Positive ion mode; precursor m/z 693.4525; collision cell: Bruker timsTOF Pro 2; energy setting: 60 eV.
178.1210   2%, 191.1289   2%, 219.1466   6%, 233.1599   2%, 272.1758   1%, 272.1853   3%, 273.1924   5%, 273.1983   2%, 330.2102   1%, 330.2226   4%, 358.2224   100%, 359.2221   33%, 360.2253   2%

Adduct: [2M+Na]+
Neutral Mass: 335.2321
Formula: C17H29N5O2
Smiles: O=C(CCN1CCC(O)(Cn2ccnn2)C1)NCC1CCCCC1
